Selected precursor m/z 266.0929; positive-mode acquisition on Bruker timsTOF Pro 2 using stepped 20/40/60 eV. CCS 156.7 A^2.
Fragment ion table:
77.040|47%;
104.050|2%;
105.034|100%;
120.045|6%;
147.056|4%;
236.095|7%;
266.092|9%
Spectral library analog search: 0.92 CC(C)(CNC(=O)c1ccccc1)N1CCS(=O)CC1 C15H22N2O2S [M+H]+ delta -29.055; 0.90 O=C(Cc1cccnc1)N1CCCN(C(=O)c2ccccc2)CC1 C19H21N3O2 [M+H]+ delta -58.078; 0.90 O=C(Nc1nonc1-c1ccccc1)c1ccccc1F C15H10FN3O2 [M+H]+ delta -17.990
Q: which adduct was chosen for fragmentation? [M+H]+
Top-ranked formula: C15H11N3O2
Top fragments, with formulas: 147.056 C8H7N2O+, 120.045 C7H6NO+, 105.034 C7H5O+, 77.040 C6H5+
Substructure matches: amide; benzene ring
Resolved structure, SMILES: O=C(Nc1nonc1-c1ccccc1)c1ccccc1
What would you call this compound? N-(4-phenyl-1,2,5-oxadiazol-3-yl)benzamide
